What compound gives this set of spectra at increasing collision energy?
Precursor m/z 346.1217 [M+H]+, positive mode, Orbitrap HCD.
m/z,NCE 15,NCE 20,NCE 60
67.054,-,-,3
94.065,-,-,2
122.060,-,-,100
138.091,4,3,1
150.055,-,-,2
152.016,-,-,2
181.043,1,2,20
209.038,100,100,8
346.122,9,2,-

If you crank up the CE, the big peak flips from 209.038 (C9H9N2O2S+) to 122.060 (C7H8NO+).
Question: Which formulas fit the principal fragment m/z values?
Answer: 209.038 C9H9N2O2S+; 181.043 C8H9N2OS+; 122.060 C7H8NO+
Question: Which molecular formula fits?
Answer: C17H19N3O3S
Question: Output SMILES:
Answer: CCOc1ccc(NC(=O)CSc2nc(=O)c3c([nH]2)CCC3)cc1
